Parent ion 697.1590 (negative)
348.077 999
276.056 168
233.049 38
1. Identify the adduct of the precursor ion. [2M-H]-
2. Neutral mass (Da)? 349.0829
3. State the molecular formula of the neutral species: C16H16ClN3O4
4. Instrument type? Bruker timsTOF Pro 2
5. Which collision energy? 40 eV
6. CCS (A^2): 258.9
